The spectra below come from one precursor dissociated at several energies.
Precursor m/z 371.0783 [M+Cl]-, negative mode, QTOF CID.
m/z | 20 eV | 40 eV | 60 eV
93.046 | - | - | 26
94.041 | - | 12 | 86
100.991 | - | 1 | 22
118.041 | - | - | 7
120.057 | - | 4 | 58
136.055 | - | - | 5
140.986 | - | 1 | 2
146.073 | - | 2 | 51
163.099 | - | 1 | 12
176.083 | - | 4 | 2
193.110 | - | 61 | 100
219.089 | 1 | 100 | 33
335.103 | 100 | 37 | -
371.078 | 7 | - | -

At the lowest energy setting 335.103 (C14H16ClN6O2-) is the base peak; at the highest, 193.110 (C9H13N4O-) is.
formula: C14H17ClN6O2
smiles: O=C(Cn1cc(Cl)cn1)NC1CCOCC1Nc1ccncn1
name: 2-(4-chloro-1H-pyrazol-1-yl)-N-[(3S,4S)-3-[(pyrimidin-4-yl)amino]oxan-4-yl]acetamide
